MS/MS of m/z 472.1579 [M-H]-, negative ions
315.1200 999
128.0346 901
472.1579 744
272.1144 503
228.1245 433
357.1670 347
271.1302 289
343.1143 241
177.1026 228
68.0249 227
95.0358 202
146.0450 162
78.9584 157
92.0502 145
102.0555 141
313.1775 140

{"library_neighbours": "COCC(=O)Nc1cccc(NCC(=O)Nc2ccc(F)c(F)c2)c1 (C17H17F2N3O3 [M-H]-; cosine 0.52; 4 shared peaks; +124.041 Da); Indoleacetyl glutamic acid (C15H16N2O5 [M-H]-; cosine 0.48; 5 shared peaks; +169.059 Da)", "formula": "C20H23N7O7", "precursor_ion": "C20H22N7O7-", "fragments": "357.1670 C17H21N6O3-, 343.1143 C15H15N6O4-, 177.1026 C10H13N2O-, 128.0346 C5H6NO3-, 95.0358 C3H3N4-", "neutral_losses": "C5H7NO3 (pyroglutamic acid) to 343.1143", "class": "Pteridines and derivatives / Pterins and derivatives", "np_class": "Alkaloids; Pseudoalkaloids", "groups": "carboxylic acid; amide; aniline nitrogen; benzene ring; pyrimidine", "smiles": "Nc1nc(=O)c2c([nH]1)NCC(CNc1ccc(C(=O)NC(CCC(=O)O)C(=O)O)cc1)N2C=O", "name": "Calcium levofolinate", "main_family": "Hominidae", "instrument": "Orbitrap ID-X", "collision_energy": "stepped or merged NCE 20/45/60"}
